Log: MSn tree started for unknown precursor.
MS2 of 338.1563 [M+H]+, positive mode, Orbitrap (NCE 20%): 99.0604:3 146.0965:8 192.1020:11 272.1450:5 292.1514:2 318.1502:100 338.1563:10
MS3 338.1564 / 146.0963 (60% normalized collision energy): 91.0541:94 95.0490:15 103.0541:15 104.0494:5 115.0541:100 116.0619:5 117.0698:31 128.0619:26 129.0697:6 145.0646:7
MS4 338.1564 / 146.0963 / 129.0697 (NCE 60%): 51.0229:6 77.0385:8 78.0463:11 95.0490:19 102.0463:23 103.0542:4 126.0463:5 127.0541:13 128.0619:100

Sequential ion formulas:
C18H22F2NO3+, minus C8H10F2O3 gives C10H12N+, minus H3N gives C10H9+
1. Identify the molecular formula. C18H21F2NO3
2. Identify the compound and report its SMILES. O=C(C1CCC(F)(F)CC1)N1CCC(C(=O)O)(c2ccccc2)C1
